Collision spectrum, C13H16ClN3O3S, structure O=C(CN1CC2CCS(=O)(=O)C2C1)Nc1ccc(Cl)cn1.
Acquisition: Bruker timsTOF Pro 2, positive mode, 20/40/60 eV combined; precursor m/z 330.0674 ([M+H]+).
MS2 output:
80.051	11	C5H6N+
81.058	38	C5H7N+
108.082	13	C7H10N+
109.089	17	C7H11N+
141.022	27	C6H6ClN2+
169.017	76	C7H6ClN2O+
174.059	100	C7H12NO2S+
330.068	74	C13H17ClN3O3S+
